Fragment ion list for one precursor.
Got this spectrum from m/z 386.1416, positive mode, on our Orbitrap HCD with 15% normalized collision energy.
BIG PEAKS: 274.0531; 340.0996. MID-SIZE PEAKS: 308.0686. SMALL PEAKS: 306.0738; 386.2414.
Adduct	[M+H]+
Neutral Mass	385.1348
Formula	C21H23NO4S
Rdbe	11
Smiles	c12c(sc(N3C(=O)C4C5C=CC(C5)C4C3=O)c1C(=O)OCC)CC(C)CC2
